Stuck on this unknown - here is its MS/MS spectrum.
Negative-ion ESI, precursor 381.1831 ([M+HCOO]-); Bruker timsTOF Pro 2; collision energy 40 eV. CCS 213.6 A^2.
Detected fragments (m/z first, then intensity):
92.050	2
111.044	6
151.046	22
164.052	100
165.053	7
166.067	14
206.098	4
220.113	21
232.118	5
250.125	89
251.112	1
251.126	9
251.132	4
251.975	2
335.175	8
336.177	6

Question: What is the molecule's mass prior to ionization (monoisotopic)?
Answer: 336.1849
Question: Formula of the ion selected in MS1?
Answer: C19H26FN2O5-
Question: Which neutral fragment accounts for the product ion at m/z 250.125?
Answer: C5H9NO3
Question: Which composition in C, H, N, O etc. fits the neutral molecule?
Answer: C18H25FN2O3
Question: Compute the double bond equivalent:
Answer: 7
Question: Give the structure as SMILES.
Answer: COc1ccc(CN2CCC(C(O)C(=O)NC3CC3)CC2)cc1F
